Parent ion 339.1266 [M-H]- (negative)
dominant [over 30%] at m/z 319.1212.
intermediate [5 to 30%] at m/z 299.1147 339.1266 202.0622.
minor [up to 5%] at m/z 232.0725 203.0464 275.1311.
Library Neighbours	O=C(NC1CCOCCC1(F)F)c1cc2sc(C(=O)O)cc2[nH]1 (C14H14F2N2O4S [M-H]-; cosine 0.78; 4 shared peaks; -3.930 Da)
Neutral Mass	340.1347
Candidate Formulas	C12H23Cl2FN6 (-1.9 ppm), C18H25FOS2 (+2.3 ppm), C15H18F2N4O3 (-2.4 ppm), C13H20N6O3S (+6.2 ppm), C12H21F5O5 (+8.7 ppm); 59 CHNOPSFCl formulas within 10 ppm
Formula	C15H18F2N4O3
Neutral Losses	FH (hydrogen fluoride) to 319.1212
Smiles	C(=O)(c1cc(=O)[nH]c(C2CC2)n1)N1CCCCNC(=O)C(F)(F)C1
Instrument	Bruker timsTOF Pro 2
Collision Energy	20 eV
Ccs	173.8
